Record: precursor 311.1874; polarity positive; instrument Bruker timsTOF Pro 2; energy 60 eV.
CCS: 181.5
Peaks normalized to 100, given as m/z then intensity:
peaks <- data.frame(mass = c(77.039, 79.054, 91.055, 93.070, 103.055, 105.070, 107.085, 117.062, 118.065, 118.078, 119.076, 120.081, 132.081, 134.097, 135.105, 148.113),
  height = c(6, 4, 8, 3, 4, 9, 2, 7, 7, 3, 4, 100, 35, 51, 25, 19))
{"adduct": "[M+H]+", "formula": "C18H22N4O", "smiles": "Cc1ccc(N(C)Cc2cc(-c3cnn(C)c3C)no2)c(C)c1"}
